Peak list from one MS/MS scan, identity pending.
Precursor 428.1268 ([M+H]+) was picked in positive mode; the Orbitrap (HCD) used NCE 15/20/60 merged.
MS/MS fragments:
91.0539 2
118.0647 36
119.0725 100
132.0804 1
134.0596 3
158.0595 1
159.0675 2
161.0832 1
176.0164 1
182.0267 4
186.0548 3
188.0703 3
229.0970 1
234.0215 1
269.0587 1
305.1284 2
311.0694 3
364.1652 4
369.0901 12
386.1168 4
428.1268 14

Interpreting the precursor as [M+H]+ gives M = 428.1268 - 1.0073, i.e. 427.1195 Da.
formula_candidates=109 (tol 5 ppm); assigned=C21H21N3O5S; error=-1.6 ppm; rdbe=13
Annotated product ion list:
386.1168 C19H20N3O4S+, loss of ketene (C2H2O)
369.0901 C19H17N2O4S+, loss of C2H5NO
182.0267 C8H8NO2S+, loss of C13H14N2O3
119.0725 C8H9N+, loss of C13H13N2O5S
118.0647 C8H8N+, loss of C13H14N2O5S
It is N-{4-[3-(2,3-DIHYDRO-1H-INDOLE-1-SULFONYL)-4-METHOXYPHENYL]-3-METHYL-1,2-OXAZOL-5-YL}ACETAMIDE, C21H21N3O5S; SMILES string COc1ccc(-c2c(C)noc2NC(C)=O)cc1S(=O)(=O)N1CCc2ccccc21.
